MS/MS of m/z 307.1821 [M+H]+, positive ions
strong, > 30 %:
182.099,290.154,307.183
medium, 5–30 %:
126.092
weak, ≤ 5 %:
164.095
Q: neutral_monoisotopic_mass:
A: 306.1744
Q: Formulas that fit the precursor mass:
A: C18H27O2P (-0.1 ppm), C17H23FN2O2 (+1.5 ppm), C15H28FO3P (-3.9 ppm), C20H22N2O (+5.3 ppm), C12H23F5N2O (+5.8 ppm); 17 CHNOPSFCl formulas within 10 ppm
Q: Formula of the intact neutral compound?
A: C17H23FN2O2
Q: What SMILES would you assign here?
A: NC1CCCC(C(=O)N2CCOC(c3cccc(F)c3)C2)C1
Q: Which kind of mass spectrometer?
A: Bruker timsTOF Pro 2
Q: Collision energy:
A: 20 eV
Q: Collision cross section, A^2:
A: 252.5
